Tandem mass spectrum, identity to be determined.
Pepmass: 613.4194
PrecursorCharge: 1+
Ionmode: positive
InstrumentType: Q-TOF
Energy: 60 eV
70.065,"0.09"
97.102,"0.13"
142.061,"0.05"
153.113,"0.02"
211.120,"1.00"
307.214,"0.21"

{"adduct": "[2M+H]+", "formula": "C16H26N4O2", "smiles": "CC1CCCCC1OCC(=O)Nc1ccn(C2CCNC2)n1"}
